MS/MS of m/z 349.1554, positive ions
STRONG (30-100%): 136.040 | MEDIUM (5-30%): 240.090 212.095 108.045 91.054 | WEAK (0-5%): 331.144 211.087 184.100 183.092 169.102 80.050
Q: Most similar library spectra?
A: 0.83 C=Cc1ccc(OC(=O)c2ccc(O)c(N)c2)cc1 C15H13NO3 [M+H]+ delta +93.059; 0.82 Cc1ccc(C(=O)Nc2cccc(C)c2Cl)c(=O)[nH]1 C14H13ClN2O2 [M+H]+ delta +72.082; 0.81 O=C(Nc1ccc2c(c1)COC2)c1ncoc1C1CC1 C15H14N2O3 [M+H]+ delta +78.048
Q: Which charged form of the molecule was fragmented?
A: [M+H]+
Q: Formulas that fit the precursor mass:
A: C21H20N2O3 (+2.1 ppm), C15H22F2N2O5 (-4.5 ppm), C16H21ClN6O (+4.6 ppm), C21H23ClF2 (+7.1 ppm), C26H20O (-9.5 ppm); 69 CHNOPSFCl formulas within 10 ppm
Q: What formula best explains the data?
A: C21H20N2O3
Q: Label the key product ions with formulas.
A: 240.090 C14H12N2O2+, 212.095 C13H12N2O+, 136.040 C7H6NO2+, 108.045 C6H6NO+, 91.054 C7H7+, 80.050 C5H6N+
Q: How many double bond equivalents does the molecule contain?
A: 13
Q: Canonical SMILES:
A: Cc1ccc(C(=O)Nc2ccc(OCc3ccccc3)cc2C)c(=O)[nH]1
Q: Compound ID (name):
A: N-[4-(benzyloxy)-2-methylphenyl]-6-methyl-2-oxo-1,2-dihydropyridine-3-carboxamide
Q: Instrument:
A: Bruker timsTOF Pro 2
Q: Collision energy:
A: 40 eV
Q: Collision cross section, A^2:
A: 191.1
